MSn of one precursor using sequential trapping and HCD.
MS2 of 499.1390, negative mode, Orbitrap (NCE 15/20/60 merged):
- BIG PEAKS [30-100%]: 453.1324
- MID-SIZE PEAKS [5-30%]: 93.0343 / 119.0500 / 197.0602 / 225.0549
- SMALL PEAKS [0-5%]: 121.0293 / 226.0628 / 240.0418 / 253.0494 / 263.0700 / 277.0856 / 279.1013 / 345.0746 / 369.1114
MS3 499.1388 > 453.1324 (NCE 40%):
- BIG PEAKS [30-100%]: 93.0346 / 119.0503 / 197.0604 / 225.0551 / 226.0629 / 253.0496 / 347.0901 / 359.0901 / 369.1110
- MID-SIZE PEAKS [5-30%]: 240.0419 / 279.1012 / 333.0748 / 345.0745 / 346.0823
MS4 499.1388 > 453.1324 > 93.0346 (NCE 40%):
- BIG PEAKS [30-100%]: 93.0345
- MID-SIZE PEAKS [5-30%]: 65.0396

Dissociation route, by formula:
C29H23O8- -(CH2O2)-> C28H21O6- -(C22H16O5)-> C6H5O-
{"adduct": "[M+HCOO]-", "formula": "C28H22O6", "smiles": "Oc1ccc(C=Cc2cc(O)cc3c2C(c2cc(O)cc(O)c2)C(c2ccc(O)cc2)O3)cc1", "name": "Epsilon-viniferin"}
